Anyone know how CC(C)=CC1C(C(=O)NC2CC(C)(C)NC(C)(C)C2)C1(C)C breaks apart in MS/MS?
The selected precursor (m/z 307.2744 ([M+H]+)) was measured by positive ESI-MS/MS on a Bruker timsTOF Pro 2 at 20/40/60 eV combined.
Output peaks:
[67.0546]=3 [79.0545]=9 [81.0702]=31 [84.0811]=12 [93.0702]=3 [95.0857]=8 [105.0702]=3 [109.0654]=5 [123.1174]=48 [140.1442]=4 [151.1124]=21 [157.1704]=3 [168.1389]=4 [234.1862]=14 [290.2487]=11 [307.2757]=100
Collision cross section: 184.2
